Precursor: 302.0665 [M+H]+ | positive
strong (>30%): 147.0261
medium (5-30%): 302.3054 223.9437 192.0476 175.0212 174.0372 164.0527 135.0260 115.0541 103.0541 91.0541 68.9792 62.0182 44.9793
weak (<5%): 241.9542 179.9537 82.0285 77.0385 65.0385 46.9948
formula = C16H15NOS2
precursor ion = C16H16NOS2+
fragments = 192.0476 C10H10NOS+, 147.0261 C9H7S+, 135.0260 C8H7S+
diagnostic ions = 77.0385 = phenyl
smiles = c1(SC2(Sc3ccccc3)CCNC2=O)ccccc1
instrument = Orbitrap ID-X, MSn scans merged into one pseudo-MS2
collision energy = NCE 20/30/40/60 merged
